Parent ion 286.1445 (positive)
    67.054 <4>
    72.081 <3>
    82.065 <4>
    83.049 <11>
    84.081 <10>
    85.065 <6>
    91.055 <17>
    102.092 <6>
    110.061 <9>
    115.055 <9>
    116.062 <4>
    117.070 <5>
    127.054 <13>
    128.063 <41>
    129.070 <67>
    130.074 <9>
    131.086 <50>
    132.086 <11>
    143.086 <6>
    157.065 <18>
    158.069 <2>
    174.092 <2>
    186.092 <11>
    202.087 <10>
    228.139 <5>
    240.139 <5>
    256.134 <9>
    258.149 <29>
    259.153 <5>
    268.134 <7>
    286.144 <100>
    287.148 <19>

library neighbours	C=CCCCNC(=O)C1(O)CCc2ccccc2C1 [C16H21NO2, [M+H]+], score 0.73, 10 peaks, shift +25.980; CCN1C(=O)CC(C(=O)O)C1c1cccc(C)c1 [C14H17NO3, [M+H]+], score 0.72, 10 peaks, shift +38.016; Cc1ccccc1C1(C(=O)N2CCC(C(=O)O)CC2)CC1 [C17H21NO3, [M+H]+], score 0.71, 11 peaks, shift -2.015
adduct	[M+H]+
neutral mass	285.1365
formula	C17H19NO3
fragments	131.086 C10H11+, 129.070 C10H9+, 128.063 C10H8+
diagnostic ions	91.055 = benzyl/tropylium
smiles	O=C1CC2(CCc3ccccc32)C(=O)N1CC1CCOC1
instrument	Bruker timsTOF Pro 2
collision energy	20/40/60 eV combined
ccs	165.2
